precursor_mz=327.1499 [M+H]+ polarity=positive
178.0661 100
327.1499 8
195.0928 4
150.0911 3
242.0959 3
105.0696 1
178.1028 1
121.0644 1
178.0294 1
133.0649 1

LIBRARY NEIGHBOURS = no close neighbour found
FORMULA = C19H19FN2O2
FRAGMENTS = 195.0928 C10H12FN2O+; 178.0661 C10H9FNO+
SMILES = O=C(CCc1ccccc1)NC1CC(=O)N(c2ccc(F)cc2)C1
INSTRUMENT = Orbitrap ID-X
COLLISION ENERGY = NCE 20%
